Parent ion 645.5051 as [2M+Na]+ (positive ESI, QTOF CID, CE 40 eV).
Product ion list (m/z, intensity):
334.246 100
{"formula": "C17H33N3O2"}
